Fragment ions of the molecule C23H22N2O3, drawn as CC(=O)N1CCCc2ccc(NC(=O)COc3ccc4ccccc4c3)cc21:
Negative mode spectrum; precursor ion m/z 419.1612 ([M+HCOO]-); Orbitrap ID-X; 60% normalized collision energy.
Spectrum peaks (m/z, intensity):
S (>30%)	143.0494 [C10H7O-]
M (5-30%)	315.1490 [C21H19N2O-] 273.1390 [C19H17N2-] 190.0868 [C11H12NO2-]
W (<5%)	148.0761 [C9H10NO-]
